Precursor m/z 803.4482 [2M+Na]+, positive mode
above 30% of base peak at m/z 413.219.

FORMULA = C25H30N2O2
FRAGMENTS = 413.219 C25H30N2NaO2+
INSTRUMENT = Bruker timsTOF Pro 2
COLLISION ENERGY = 60 eV
CCS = 289.0
